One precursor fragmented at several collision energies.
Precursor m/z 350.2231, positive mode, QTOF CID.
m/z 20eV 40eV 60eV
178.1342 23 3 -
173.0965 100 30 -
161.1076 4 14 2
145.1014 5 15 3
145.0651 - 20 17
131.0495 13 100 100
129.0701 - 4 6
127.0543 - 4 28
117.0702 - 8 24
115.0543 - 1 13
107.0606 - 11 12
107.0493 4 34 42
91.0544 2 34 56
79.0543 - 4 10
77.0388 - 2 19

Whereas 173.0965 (C12H13O+) is the most intense fragment under gentle conditions, 131.0495 (C9H7O+) prevails under harsh ones.
1. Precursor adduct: [M+H]+
2. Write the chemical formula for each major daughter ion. 178.1342 C10H16N3+; 173.0965 C12H13O+; 161.1076 C10H13N2+; 145.1014 C11H13+; 145.0651 C10H9O+; 131.0495 C9H7O+; 127.0543 C10H7+; 117.0702 C9H9+
3. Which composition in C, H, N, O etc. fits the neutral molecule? C22H27N3O
4. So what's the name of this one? N-{3,4-dihydrospiro[1-benzopyran-2,1'-cyclobutan]-4-yl}-1-(pyridin-2-yl)piperidin-4-amine
5. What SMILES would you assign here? c1ccc(N2CCC(NC3CC4(CCC4)Oc4ccccc43)CC2)nc1
